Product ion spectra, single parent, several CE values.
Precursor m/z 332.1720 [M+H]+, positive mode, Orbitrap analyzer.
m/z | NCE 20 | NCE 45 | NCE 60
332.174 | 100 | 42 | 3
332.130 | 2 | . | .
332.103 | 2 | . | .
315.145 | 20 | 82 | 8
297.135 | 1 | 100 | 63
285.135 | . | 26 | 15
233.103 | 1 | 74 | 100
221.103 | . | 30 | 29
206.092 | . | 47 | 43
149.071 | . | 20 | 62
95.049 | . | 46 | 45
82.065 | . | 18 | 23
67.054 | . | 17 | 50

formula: C16H21N5O3
smiles: Cc1cnc2c(c1N1CCC(C(N)=O)CC1)c(=O)n(C)c(=O)n2C
